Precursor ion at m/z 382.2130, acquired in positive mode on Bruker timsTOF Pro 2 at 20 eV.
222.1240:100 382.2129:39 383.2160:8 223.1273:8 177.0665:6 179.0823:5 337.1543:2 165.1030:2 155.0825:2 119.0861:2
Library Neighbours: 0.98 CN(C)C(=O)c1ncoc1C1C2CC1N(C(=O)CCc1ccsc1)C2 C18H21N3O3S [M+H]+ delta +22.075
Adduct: [M+H]+
Formula: C22H27N3O3
Smiles: CN(C)C(=O)c1ncoc1C1C2CC1N(C(=O)CC(C)(C)c1ccccc1)C2
